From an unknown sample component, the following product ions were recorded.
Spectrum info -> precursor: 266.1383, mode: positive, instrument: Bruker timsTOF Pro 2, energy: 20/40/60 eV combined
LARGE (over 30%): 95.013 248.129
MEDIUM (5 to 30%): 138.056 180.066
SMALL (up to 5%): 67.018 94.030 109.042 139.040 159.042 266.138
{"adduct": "[M+H]+", "formula": "C14H19NO4", "smiles": "O=C(c1ccoc1)N1CCOCC1C1CCCC1O"}
